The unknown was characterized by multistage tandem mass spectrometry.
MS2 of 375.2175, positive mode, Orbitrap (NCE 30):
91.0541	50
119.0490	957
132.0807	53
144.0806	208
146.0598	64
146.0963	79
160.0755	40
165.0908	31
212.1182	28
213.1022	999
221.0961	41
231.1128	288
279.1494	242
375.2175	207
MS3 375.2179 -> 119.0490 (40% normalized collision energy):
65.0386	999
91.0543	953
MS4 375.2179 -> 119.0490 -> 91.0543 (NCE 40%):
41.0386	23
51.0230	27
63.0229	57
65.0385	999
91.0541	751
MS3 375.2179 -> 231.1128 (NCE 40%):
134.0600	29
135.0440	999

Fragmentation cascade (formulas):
C23H27N4O+ -(C15H20N4)-> C8H7O+ -(CO)-> C7H7+
Determine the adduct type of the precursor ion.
[M+H]+
Assigned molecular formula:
C23H26N4O
Elucidated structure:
Cc1cc(C)n(Cc2cccc(C(=O)N3CC(N)C(c4ccccc4)C3)c2)n1
